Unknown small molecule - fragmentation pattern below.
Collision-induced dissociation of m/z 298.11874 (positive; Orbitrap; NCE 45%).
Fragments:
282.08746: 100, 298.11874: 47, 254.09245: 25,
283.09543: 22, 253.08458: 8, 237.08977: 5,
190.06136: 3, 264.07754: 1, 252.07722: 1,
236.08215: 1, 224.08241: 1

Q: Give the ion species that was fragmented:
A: [M+H]+
Q: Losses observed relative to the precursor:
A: CH3 (a methyl radical) to 283.09543
Q: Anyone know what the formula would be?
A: C16H15N3O3
Q: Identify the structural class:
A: Organoheterocyclic compounds > Diazanaphthalenes > Benzodiazines
Q: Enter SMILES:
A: n1cnc2cc(OC)c(OC)cc2c1Nc1ccc(O)cc1
Q: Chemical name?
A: JANEX-1
